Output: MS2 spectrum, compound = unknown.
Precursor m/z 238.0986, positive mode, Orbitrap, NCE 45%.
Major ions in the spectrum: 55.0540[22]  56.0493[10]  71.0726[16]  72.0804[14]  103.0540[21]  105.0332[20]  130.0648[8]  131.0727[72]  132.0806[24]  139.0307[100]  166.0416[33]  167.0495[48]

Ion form [M+H-H2O]+; neutral M computed as 238.0986 + 17.0033 = 255.1019.
My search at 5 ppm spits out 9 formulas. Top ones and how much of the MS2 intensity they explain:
C12H18NO3P -2.1 ppm, 88%
C13H18ClNO2 -2.8 ppm, 100%
C6H15ClFN7O +3.2 ppm, 82%
Consensus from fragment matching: C13H18ClNO2 (-2.8 ppm error, RDBE 5).
Taking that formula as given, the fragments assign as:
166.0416 C9H9ClN+, loss of C4H8O
139.0307 C8H8Cl+, loss of C5H9NO
132.0806 C9H10N+, loss of C4H7ClO
131.0727 C9H9N+, loss of C4H8ClO
105.0332 C7H5O+, loss of C6H12ClN
103.0540 C8H7+, loss of C5H10ClNO
72.0804 C4H10N+, loss of C9H7ClO
71.0726 C4H9N+, loss of C9H8ClO
55.0540 C4H7+, loss of C9H10ClNO
Substructures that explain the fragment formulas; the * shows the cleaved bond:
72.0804 *CC(C)(C)N*
71.0726 *CC(C)(C)N*
55.0540 *CC(*)(C)C
The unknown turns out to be Radafaxine; its formula is C13H18ClNO2 and its SMILES is CC1NC(C)(C)COC1(O)c1cccc(Cl)c1.
Into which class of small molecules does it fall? Organoheterocyclic compounds / Oxazinanes
